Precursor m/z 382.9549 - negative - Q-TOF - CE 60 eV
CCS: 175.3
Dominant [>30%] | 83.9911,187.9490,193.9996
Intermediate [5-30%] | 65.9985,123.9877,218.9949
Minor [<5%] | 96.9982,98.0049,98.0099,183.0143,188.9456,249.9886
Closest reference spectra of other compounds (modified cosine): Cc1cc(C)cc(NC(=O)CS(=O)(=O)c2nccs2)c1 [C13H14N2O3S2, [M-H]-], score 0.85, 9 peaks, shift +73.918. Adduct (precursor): [M-H]-. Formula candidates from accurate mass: C12H8ClF3N2O3S2 (+1.3 ppm), C11H6F2O11S (+6.0 ppm), C10H2ClFN8O4S (+7.7 ppm), C10H16Cl2FO4PS2 (+8.6 ppm); 168 CHNOPSFCl formulas within 10 ppm. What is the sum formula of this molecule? C12H8ClF3N2O3S2. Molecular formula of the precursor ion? C12H7ClF3N2O3S2-. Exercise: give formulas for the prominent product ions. 193.9996 C7H4ClF3N-; 187.9490 C5H2NO3S2-; 83.9911 C3H2NS-. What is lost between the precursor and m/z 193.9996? C5H3NO3S2. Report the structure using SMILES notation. O=C(CS(=O)(=O)c1nccs1)Nc1ccc(Cl)c(C(F)(F)F)c1.
